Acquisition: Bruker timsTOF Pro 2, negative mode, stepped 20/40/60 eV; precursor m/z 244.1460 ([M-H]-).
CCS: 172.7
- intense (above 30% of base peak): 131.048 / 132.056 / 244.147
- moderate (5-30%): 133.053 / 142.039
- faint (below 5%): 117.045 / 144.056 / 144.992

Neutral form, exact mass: 245.1528. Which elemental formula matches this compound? C14H19N3O. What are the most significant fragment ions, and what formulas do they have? 132.056 C7H6N3-; 117.045 C7H5N2-. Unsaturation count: 7. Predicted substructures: benzene ring; imidazole. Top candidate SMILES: CC1OCCC1CCNc1nc2ccccc2[nH]1.
